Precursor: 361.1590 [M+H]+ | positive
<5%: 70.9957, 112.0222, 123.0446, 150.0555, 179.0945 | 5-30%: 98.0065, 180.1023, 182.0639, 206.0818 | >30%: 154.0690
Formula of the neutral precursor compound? C19H24N2O3S. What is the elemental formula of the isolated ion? C19H25N2O3S+. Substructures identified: amide, methoxy, benzene ring, thiazole. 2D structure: COc1ccc2c(c1)N(C(=O)Cc1csc(C(C)(C)C)n1)CC(C)O2. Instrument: Bruker timsTOF Pro 2. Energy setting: 40 eV. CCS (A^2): 191.6.
